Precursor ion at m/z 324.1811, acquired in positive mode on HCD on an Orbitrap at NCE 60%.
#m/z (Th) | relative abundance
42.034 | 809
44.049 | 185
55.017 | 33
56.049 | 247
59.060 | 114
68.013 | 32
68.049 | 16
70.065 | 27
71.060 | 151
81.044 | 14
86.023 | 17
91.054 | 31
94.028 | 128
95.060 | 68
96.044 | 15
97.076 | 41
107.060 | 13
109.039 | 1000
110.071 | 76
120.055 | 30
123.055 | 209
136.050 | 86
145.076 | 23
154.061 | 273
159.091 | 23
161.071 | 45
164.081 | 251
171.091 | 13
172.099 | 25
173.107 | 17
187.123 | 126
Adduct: [M+H]+
Formula: C18H21N5O
Smiles: CC(C)c1nc2ccccc2n1C1CN(c2cc(=O)n(C)cn2)C1
